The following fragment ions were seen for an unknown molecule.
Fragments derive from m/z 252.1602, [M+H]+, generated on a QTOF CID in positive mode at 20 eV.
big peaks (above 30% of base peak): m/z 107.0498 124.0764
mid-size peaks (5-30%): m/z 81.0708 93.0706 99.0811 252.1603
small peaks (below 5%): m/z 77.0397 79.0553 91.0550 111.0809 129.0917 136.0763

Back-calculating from [M+H]+, 252.1602 - 1.0073 yields a neutral mass of 251.1529 Da.
Within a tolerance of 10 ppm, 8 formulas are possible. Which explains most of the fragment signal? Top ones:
C7H21N7OS +0.4 ppm, 13%
C14H21NO3 +3.1 ppm, 100%
C12H18FN5 -6.8 ppm, 22%
C8H22N5O2P +7.2 ppm, 13%
C7H18FN7O2 +9.2 ppm, 17%
The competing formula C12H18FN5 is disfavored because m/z 124.0764, explained by C14H21NO3 as C7H10NO+, is not a subformula ion of it.
Record: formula C14H21NO3; mass accuracy +3.1 ppm; RDBE 5; chosen by fragment support.
Assign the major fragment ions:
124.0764 C7H10NO+, loss of C7H12O2
111.0809 C7H11O+, loss of C7H11NO2
107.0498 C7H7O+, loss of C7H15NO2
99.0811 C6H11O+, loss of C8H11NO2
93.0706 C7H9+, loss of C7H13NO3
91.0550 C7H7+, loss of C7H15NO3; benzyl/tropylium
81.0708 C6H9+, loss of C8H13NO3
79.0553 C6H7+, loss of C8H15NO3
77.0397 C6H5+, loss of C8H17NO3; phenyl
Pretty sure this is OCCC1(NCc2cccc(O)c2)CCOCC1 - formula checks out as C14H21NO3.
